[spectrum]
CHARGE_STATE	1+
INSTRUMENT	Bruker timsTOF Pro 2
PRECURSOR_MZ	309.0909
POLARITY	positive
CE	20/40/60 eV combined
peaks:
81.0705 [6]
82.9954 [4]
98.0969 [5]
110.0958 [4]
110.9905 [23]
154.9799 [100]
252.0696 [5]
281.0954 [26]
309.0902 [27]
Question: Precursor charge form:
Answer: [M+H]+
Question: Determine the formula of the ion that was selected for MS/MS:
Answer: C14H17N2O4S+
Question: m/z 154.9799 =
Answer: C6H3O3S+
Question: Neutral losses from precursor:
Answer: CO (carbon monoxide) to 281.0954
Question: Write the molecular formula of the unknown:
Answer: C14H16N2O4S
Question: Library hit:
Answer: 5-(3-oxo-decahydroquinoxaline-1-carbonyl)thiophene-2-carboxylic acid
Question: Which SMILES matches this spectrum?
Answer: N1(C(=O)c2ccc(C(=O)O)s2)CC(=O)NC2CCCCC21
